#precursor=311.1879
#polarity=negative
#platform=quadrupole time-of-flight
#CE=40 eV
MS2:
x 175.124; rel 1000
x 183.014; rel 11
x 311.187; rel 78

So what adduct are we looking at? [M-H]-. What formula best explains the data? C18H24N4O. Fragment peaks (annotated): 175.124 C11H15N2-. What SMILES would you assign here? CC1CCCN(c2cc(C(=O)NC3CCC(C#N)C3)ccn2)C1.
